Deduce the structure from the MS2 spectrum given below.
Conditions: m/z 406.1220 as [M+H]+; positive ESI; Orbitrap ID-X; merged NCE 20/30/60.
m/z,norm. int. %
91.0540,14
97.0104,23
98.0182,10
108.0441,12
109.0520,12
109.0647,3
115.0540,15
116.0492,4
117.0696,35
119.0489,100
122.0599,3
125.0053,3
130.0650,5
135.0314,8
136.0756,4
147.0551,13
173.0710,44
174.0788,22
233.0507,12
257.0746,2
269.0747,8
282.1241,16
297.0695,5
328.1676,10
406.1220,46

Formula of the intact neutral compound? C22H19N3O3S. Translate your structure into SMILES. Cc1ccccc1-c1nnc(COc2ccc(NC(=O)Cc3cccs3)cc2)o1. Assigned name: N-(4-{[5-(2-METHYLPHENYL)-1,3,4-OXADIAZOL-2-YL]METHOXY}PHENYL)-2-(THIOPHEN-2-YL)ACETAMIDE.
